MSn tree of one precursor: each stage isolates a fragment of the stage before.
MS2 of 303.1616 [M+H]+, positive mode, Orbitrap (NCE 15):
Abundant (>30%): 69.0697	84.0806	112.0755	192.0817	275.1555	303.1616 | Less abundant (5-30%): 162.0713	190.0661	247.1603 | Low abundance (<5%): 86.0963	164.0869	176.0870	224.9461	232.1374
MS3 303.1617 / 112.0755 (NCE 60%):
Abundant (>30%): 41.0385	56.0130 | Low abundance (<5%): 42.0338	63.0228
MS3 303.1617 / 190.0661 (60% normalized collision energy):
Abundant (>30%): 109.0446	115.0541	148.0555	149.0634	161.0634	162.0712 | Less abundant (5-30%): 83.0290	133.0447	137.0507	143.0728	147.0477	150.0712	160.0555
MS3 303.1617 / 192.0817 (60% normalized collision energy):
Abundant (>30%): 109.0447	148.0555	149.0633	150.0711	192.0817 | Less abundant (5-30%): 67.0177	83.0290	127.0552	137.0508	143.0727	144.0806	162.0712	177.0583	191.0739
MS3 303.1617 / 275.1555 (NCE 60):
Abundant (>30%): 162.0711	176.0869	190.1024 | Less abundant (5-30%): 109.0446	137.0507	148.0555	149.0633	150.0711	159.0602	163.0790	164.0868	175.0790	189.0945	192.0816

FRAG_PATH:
C16H20FN4O+, minus C10H10FN3 gives C6H10NO+
C16H20FN4O+, minus N2 gives C16H20FN2O+
Which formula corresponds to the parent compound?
C16H19FN4O
2D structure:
c1(F)cccc(-n2nnc(C(=O)N3CCCCC3)c2C)c1C
